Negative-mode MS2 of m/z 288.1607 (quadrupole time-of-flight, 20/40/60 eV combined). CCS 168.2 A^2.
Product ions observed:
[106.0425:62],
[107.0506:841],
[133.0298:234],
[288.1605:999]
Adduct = [M-H]-
Formula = C17H23NO3
Fragments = 133.0298 C8H5O2-; 107.0506 C7H7O-; 106.0425 C7H6O-
Smiles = CC1(C)C(NC(=O)Cc2ccccc2O)C2CCCOC21
